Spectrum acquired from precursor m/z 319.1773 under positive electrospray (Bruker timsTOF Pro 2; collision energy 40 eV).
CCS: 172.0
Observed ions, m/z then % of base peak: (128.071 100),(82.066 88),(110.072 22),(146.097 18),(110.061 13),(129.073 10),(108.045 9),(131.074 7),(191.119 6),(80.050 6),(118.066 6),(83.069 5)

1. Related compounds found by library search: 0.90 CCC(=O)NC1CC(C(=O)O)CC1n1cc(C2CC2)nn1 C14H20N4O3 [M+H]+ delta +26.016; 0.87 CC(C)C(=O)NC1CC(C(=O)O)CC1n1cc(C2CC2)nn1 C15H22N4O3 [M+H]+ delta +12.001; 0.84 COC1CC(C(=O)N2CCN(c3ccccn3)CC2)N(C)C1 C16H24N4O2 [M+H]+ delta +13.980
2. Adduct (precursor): [M+H]+
3. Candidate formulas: C9H22N10OS (+0.5 ppm), C16H22N4O3 (+2.6 ppm), C11H23ClN8O (+5.3 ppm), C11H20F2N8O (-8.8 ppm); 23 CHNOPSFCl formulas within 10 ppm
4. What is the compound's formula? C16H22N4O3
5. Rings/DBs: 8
6. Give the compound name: (3S,4R)-3-(4-cyclopropyl-1H-1,2,3-triazol-1-yl)-4-(2-cyclopropylacetamido)cyclopentane-1-carboxylic acid
7. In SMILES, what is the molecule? O=C(O)C1CC(NC(=O)CC2CC2)C(n2cc(C3CC3)nn2)C1
